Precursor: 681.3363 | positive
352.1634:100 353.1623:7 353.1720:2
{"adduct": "[2M+Na]+", "formula": "C18H23N3O3", "instrument": "Bruker timsTOF Pro 2", "collision_energy": "20/40/60 eV combined", "ccs": "253.8"}
